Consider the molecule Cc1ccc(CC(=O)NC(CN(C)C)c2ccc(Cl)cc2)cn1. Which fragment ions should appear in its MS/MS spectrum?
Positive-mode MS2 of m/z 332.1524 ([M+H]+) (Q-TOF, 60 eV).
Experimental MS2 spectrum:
strong (>30%): 77.040 79.055 91.055 106.066 119.073 134.061 146.097
medium (5-30%): 101.039 102.047 103.054 104.062 105.070 118.066 125.016 131.074 132.081 144.082 154.043 167.051 182.074
Ion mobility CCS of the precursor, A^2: 182.0
